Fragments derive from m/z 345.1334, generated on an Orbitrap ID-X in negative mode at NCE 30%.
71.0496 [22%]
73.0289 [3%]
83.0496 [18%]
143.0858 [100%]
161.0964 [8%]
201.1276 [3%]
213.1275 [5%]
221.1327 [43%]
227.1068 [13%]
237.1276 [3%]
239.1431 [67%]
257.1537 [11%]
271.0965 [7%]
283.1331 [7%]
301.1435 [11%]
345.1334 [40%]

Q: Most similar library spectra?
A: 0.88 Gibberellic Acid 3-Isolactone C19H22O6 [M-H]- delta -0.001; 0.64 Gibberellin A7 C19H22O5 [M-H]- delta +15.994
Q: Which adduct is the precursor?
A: [M-H]-
Q: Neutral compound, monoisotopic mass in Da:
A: 346.1416
Q: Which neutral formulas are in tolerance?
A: C13H23N4O5P (+0.2 ppm), C18H17F3N4 (+0.4 ppm), C19H22O6 (-2.8 ppm); 36 CHNOPSFCl formulas within 5 ppm
Q: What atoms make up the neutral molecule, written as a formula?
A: C19H22O6
Q: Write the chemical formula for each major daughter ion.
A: 239.1431 C17H19O-; 221.1327 C17H17-; 143.0858 C11H11-
Q: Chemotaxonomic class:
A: Lipids and lipid-like molecules > Prenol lipids > Diterpenoids
Q: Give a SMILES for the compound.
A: C=C1CC23CC1(O)CCC2C12C=CC(O)C(C)(C(=O)O1)C2C3C(=O)O
Q: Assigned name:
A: Gibberellins
Q: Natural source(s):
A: Prunus persica, Prunus davidiana, Prunus cerasus, Prunus avium, among others
